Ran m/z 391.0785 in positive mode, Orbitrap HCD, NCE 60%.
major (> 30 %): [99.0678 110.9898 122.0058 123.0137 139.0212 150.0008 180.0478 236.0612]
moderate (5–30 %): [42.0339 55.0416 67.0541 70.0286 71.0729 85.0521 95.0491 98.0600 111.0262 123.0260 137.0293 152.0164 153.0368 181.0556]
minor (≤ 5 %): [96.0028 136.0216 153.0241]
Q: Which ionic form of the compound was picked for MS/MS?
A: [M+H]+
Q: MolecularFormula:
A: C18H18N2O4S2
Q: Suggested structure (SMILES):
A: Cc1ccc(S(=O)(=O)c2nc(-c3cccs3)oc2N2CCOCC2)cc1
